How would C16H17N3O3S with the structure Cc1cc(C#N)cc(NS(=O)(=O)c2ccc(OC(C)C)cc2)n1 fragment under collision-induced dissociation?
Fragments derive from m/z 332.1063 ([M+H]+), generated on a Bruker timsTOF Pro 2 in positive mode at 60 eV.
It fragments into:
93.0339 (100)[C6H5O+] 109.0287 (33) 105.0452 (23)[C6H5N2+] 65.0392 (21)[C5H5+] 81.0340 (15) 106.0524 (14)[C6H6N2+] 224.0822 (12) 134.0715 (11)[C7H8N3+]
